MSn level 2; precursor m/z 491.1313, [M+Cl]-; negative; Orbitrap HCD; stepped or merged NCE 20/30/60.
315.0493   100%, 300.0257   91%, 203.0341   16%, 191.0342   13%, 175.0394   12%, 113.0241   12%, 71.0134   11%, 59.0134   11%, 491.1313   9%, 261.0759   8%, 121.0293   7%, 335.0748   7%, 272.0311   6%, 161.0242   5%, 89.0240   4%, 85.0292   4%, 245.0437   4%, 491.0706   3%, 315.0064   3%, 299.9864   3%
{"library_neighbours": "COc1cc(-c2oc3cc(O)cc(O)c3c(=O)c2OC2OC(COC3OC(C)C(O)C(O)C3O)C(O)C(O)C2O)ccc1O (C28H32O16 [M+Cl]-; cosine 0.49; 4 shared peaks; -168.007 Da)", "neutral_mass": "456.1632", "formula": "C21H28O11", "fragments": "203.0341 C11H7O4-, 175.0394 C10H7O3-, 113.0241 C5H5O3-", "class": "Fatty Acyls / Fatty acyl glycosides", "smiles": "COc1cc2oc(=O)ccc2cc1C(OC1OC(CO)C(O)C(O)C1O)C(O)C(C)(C)O"}
